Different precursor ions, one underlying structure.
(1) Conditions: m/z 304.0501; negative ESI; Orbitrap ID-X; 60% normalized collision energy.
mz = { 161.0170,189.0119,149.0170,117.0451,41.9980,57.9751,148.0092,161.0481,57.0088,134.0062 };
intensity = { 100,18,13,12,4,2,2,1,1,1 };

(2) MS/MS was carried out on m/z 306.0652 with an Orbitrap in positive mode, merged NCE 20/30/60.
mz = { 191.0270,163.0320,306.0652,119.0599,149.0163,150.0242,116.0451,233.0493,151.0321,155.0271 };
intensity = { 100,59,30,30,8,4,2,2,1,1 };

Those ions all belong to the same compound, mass 305.0574 from 304.0501 as [M-H]-; 305.0579 from 306.0652 as [M+H]+.
Which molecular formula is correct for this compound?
C12H11N5O3S
Which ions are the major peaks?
from the [M+H]+ precursor, 191.0270 C9H7N2OS+, 163.0320 C8H7N2S+, 150.0242 C7H6N2S+, 149.0163 C7H5N2S+, 119.0599 C7H7N2+
Q: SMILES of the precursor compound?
c1cccc2[nH]c(SCC(=O)Nc3nonc3OC)nc12
